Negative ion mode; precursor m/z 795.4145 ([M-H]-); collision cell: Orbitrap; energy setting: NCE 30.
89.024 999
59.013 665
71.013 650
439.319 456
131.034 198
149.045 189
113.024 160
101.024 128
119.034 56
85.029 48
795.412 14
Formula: C41H64O15
Precursor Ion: C41H63O15-
Class: Prenol lipids / Terpene glycosides
Np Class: Terpenoids > Triterpenoids > Oleanane triterpenoids
Groups: carboxylic acid; ester; alcohol; glycoside
Smiles: CC1(C)CCC2(C(=O)OC3OC(CO)C(O)C(O)C3O)C(O)CC3(C)C(=CCC4C5(C)CCC(OC6OCC(O)C(O)C6O)C(C)(C(=O)O)C5CCC43C)C2C1
Name: Dianchinenoside B
